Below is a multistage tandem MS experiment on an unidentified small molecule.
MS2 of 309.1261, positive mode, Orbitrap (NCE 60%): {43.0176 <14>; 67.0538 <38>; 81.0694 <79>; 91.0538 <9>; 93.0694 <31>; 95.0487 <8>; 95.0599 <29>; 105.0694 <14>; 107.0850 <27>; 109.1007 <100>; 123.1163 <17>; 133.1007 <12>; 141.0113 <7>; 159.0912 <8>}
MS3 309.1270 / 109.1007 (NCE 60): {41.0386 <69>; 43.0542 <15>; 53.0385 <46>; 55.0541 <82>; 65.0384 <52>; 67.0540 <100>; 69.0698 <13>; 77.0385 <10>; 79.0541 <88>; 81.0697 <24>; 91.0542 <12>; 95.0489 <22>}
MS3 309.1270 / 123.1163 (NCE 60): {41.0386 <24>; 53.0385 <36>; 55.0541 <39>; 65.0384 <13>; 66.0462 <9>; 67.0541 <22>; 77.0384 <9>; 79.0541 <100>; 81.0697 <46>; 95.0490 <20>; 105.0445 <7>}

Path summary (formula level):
C15H21N2O3S+, minus C7H8N2O3S gives C8H13+
C15H21N2O3S+, minus C6H6N2O3S gives C9H15+
1. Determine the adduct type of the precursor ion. [M+H]+
2. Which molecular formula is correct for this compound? C15H20N2O3S
3. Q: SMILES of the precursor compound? CC1(C)C2CCC1(CS(=O)(=O)Nc1ccccn1)C(=O)C2
